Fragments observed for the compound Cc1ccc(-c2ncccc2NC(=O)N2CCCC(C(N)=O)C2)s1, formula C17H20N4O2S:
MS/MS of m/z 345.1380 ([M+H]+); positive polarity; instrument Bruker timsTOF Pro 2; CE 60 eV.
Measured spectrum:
major, 30-100%:
199.033, 217.044
moderate, 5-30%:
84.082, 130.062, 155.061, 156.068, 171.056, 172.022, 172.063, 173.029, 174.032, 184.064, 198.026, 202.020
minor, 0-5%:
158.048, 159.014, 173.071, 183.056, 184.009, 189.049
